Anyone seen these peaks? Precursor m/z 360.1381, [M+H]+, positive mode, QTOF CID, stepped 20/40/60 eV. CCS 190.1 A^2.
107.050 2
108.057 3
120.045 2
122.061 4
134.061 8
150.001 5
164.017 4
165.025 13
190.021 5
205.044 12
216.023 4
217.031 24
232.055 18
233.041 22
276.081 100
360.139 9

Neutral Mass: 359.1304
Formula: C18H21N3O3S
Fragments: 276.081 C13H14N3O2S+, 232.055 C11H10N3OS+, 205.044 C10H9N2OS+, 165.025 C8H7NOS+, 134.061 C8H8NO+
Smiles: COc1ccc(Nc2nc(C(=O)N3CCOCC3C3CC3)cs2)cc1
